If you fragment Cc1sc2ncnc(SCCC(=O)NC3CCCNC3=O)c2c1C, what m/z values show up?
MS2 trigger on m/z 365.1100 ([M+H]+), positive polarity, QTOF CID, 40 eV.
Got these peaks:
199.017:9.8
197.021:96.0
169.097:39.4
163.033:13.0
151.087:100.0
127.087:60.8
123.092:62.4
115.087:39.1
99.092:15.2
98.060:32.8
70.066:21.5
Collision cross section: 183.4
